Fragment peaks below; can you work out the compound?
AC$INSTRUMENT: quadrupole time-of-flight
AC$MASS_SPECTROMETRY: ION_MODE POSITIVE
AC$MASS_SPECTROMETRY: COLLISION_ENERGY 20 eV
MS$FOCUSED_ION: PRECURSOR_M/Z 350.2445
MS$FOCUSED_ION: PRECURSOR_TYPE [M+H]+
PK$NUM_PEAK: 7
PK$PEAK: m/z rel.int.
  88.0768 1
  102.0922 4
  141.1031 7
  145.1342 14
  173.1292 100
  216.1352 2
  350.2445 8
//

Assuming [M+H]+, what neutral mass results? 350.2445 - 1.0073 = 349.2372 Da.
Elemental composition C19H31N3O3 (+2.0 ppm, RDBE 6), picked from 17 formulas within 10 ppm.
Going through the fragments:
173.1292 C8H17N2O2+, loss of C11H15NO
145.1342 C7H17N2O+, loss of C12H15NO2
141.1031 C7H13N2O+, loss of C12H19NO2
102.0922 C5H12NO+, loss of C14H20N2O2
These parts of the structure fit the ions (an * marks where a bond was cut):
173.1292 *N1CCCN(CCOC)C(=O)C1
141.1031 *CCN1CCCN(*)CC1=O
102.0922 *CCN(*)CCOC
Best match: COCCN1CCCN(C(=O)NC2CC3CC2C2CCCC32)CC1=O [C19H31N3O3]
